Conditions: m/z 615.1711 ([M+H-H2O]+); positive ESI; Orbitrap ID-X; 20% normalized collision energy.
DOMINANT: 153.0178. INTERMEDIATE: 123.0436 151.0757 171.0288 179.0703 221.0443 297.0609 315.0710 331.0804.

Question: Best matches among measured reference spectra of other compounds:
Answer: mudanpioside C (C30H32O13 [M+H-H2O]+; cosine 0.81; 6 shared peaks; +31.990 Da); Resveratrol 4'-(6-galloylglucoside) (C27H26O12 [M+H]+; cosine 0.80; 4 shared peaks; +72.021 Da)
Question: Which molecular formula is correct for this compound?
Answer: C30H32O15
Question: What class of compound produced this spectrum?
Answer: Lipids and lipid-like molecules > Prenol lipids
Question: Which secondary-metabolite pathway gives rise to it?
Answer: Terpenoids > Monoterpenoids
Question: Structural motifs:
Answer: ester, phenol, alcohol, glycoside, benzene ring
Question: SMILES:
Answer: CC12CC3(O)OC(O1)C1(COC(=O)c4ccccc4)C3CC21OC1OC(COC(=O)c2cc(O)c(O)c(O)c2)C(O)C(O)C1O
Question: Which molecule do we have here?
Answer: galloylpaeoniflorin
